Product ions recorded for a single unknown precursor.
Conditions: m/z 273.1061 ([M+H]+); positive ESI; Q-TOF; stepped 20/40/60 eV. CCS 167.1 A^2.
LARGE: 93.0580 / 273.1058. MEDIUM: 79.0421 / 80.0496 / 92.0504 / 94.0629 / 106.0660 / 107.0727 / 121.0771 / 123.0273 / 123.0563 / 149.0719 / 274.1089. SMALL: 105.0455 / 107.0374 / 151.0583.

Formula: C15H16N2OS
Smiles: O=C(NCCSc1ccc(C)cc1)c1ccncc1
